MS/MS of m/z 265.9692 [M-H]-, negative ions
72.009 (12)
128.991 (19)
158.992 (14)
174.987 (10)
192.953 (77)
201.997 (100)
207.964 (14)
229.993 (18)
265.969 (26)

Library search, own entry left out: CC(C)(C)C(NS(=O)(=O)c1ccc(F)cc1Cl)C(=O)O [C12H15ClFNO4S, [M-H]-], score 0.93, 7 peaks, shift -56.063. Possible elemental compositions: C6H3F2N3O5S (+1.2 ppm), C8H7ClFNO4S (-1.3 ppm), C5H5ClF3NO6 (+2.7 ppm); 17 CHNOPSFCl formulas within 5 ppm. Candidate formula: C8H7ClFNO4S. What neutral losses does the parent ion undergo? ClH (hydrogen chloride) to 229.993. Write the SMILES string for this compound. O=C(O)CNS(=O)(=O)c1ccc(F)cc1Cl. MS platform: Orbitrap ID-X. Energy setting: 20% (normalized).
